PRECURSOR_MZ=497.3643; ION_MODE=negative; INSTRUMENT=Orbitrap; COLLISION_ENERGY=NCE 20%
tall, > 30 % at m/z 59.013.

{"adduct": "[M-H]-", "neutral_mass": "498.3709", "candidate_formulas": "C23H52FN4O4P (+1.1 ppm), C32H50O4 (+1.3 ppm), C30H52F2OS (+1.8 ppm), C22H52Cl2N8 (+4.8 ppm); 25 CHNOPSFCl formulas within 5 ppm", "formula": "C32H50O4", "precursor_ion": "C32H49O4-", "diagnostic_ions": "59.013 = acetate or sugar cross-ring ion", "class": "Prenol lipids / Triterpenoids", "smiles": "CC(=O)OC1CCC2(C)C(CCC3(C)C2CC=C2C4C(C)C(C)CCC4(C)CCC23C)C1(C)C(=O)O", "name": "3-Acetyl-beta-boswellic acid", "main_genus": "Boswellia"}
